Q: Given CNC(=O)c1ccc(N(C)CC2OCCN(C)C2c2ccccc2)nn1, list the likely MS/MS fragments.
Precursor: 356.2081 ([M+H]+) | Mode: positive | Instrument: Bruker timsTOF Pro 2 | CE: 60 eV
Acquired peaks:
79.0293 ... 7 [C4H3N2+]
81.0449 ... 5 [C4H5N2+]
86.0600 ... 8 [C4H8NO+]
91.0543 ... 9 [C7H7+]
93.0451 ... 100 [C5H5N2+]
95.0607 ... 12
99.0682 ... 5
108.0445 ... 9
108.0561 ... 26 [C5H6N3+]
115.0545 ... 19 [C9H7+]
117.0696 ... 6 [C9H9+]
118.0653 ... 18 [C8H8N+]
120.0557 ... 18 [C6H6N3+]
122.0718 ... 26 [C6H8N3+]
136.0510 ... 5 [C6H6N3O+]
146.0970 ... 10 [C10H12N+]
148.0513 ... 43 [C7H6N3O+]
164.0692 ... 8
179.0934 ... 50 [C8H11N4O+]
181.0775 ... 4
